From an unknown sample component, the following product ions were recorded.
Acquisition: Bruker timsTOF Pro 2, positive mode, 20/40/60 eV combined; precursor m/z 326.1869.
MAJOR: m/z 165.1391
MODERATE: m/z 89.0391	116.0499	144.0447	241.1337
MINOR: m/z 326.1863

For [M+H]+ the neutral molecule weighs 326.1869 - 1.0073 = 325.1796.
Elemental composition C19H23N3O2 (+1.8 ppm, RDBE 10), picked from 26 formulas within 10 ppm.
Reading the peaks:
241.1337 C15H17N2O+, loss of C4H7NO
165.1391 C10H17N2+, loss of C9H7NO2
144.0447 C9H6NO+, loss of C10H18N2O
116.0499 C8H6N+, loss of C11H18N2O2
89.0391 C7H5+, loss of C12H19N3O2
Substructures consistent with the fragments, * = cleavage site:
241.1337 *CC1CCCCN1C(=O)c1ccc(CC#N)cc1
144.0447 *C(=O)c1ccc(CC#N)cc1
116.0499 *c1ccc(CC#N)cc1
89.0391 *Cc1ccc(*)cc1
The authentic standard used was 2-(4-{2-[(2-oxopyrrolidin-1-yl)methyl]piperidine-1-carbonyl}phenyl)acetonitrile, C19H23N3O2, SMILES N#CCc1ccc(C(=O)N2CCCCC2CN2CCCC2=O)cc1.
